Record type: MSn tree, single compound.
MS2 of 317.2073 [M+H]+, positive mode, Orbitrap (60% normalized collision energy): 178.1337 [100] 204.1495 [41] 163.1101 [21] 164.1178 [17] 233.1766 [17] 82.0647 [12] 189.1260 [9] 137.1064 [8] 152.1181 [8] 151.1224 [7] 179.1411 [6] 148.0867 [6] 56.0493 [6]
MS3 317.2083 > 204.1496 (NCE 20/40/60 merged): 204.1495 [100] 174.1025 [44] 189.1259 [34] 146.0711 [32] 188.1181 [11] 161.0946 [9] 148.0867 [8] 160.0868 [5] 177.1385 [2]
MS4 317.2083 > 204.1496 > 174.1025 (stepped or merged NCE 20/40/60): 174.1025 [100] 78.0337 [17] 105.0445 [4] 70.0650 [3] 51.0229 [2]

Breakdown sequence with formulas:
C16H25N6O+ -(C4H7N3O)-> C12H18N3+ -(C2H6)-> C10H12N3+
What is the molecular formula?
C16H24N6O
Structure, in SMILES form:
N1(c2cc(C(C)(C)C)ncn2)CCN(Cc2nc(C)no2)CC1
